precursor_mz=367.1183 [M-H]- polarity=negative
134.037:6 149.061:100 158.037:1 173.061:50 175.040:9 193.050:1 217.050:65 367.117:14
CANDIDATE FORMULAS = C11H18F2N6O6 (0.0 ppm), C15H13FN10O (-0.6 ppm), C21H20O6 (-1.1 ppm); 55 CHNOPSFCl formulas within 5 ppm
FORMULA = C21H20O6
NP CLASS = Shikimates and Phenylpropanoids / Diarylheptanoids
SMILES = COc1cc(C=CC(=O)CC(=O)C=Cc2ccc(O)c(OC)c2)ccc1O
NAME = curcumin
MAIN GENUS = Curcuma
INSTRUMENT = Orbitrap ID-X
COLLISION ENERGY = 20% (normalized)
